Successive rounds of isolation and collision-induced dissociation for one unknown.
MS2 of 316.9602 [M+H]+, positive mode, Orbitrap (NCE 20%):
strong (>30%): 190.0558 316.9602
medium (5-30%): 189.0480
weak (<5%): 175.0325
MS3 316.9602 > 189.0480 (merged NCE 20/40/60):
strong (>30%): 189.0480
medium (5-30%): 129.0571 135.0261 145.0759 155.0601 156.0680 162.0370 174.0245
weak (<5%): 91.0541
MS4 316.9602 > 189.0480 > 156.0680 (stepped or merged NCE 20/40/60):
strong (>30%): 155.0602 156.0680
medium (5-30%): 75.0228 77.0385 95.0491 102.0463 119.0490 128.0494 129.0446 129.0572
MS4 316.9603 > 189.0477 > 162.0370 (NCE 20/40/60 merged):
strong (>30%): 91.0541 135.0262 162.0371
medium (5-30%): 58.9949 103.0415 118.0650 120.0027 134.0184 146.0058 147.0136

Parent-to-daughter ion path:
C10H10IN2S+ -(HI)-> C10H9N2S+ -(HS)-> C10H8N2+
C10H10IN2S+ -(HI)-> C10H9N2S+ -(CHN)-> C9H8NS+
What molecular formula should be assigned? C10H9IN2S
Translate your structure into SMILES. Cc1sc(C)c(-c2ccncn2)c1I
Compound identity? 4-(4-iodo-2,5-dimethyl-3-thienyl)pyrimidine
